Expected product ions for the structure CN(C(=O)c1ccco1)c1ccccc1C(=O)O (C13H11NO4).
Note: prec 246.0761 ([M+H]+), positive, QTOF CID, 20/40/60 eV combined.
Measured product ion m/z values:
77.0394 <15>
79.0550 <6>
89.0392 <2>
91.0549 <9>
95.0134 <100>
106.0658 <12>
116.0501 <13>
134.0606 <94>
228.0660 <29>
Collision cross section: 147.2
